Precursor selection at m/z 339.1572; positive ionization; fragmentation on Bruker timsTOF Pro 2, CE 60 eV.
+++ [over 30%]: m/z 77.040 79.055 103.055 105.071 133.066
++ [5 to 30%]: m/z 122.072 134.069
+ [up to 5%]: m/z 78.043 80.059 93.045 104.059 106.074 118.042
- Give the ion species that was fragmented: [M+H]+
- Mass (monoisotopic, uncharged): 338.1491
- Which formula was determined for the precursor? C17H19N6O2+
- Determine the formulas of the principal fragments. 133.066 C9H9O+; 105.071 C8H9+; 103.055 C8H7+; 79.055 C6H7+; 77.040 C6H5+
- Label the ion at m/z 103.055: C8H7+
- From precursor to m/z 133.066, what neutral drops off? C8H10N6O
- Any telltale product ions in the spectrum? 77.040 = phenyl
- Neutral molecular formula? C17H18N6O2
- IHD? 12
- Substructures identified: amide, benzene ring, pyrazole
- Structure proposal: Cc1c(C(=O)NCc2cccc3c2OCC3)nnn1-c1ccn(C)n1
